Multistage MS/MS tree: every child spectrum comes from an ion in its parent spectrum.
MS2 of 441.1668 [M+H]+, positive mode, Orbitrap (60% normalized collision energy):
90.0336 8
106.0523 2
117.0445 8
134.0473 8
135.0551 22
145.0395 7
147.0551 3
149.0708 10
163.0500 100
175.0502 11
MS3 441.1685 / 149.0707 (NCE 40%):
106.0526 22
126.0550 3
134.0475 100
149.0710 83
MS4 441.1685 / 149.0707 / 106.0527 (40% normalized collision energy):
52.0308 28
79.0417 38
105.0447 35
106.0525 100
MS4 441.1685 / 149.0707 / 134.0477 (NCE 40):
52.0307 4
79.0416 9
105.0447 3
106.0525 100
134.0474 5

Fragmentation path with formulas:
C24H21N6O3+, minus C16H12N4O2 gives C8H9N2O+, minus C2H3O gives C6H6N2+
C24H21N6O3+, minus C16H12N4O2 gives C8H9N2O+, minus CH3 gives C7H6N2O+
Question: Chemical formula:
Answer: C24H20N6O3
Question: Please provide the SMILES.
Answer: COc1ccn2c(C(=O)Nc3ccc(NC(=O)c4cc5ccccn5n4)cc3C)cnc2c1
